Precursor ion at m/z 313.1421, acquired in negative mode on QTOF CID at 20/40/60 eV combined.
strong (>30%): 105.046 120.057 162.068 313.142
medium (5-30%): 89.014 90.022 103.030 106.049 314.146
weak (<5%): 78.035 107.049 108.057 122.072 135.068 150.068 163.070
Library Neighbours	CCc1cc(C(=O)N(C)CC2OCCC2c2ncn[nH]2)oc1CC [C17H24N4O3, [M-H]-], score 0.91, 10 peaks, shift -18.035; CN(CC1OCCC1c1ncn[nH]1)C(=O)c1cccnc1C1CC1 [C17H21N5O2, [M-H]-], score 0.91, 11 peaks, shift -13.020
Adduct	[M-H]-
Neutral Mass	314.1491
Candidate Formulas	C15H18N6O2 (+0.8 ppm), C11H23FN2O7 (+1.4 ppm), C14H22N2O6 (+5.1 ppm), C11H26N2O6S (-5.7 ppm), C12H22N6O2S (-9.9 ppm); 37 CHNOPSFCl formulas within 10 ppm
Formula	C15H18N6O2
Name	5-cyano-N,1-dimethyl-N-{[(2S,3S)-3-(1H-1,2,4-triazol-5-yl)oxolan-2-yl]methyl}-1H-pyrrole-2-carboxamide
Smiles	CN(CC1OCCC1c1ncn[nH]1)C(=O)c1ccc(C#N)n1C
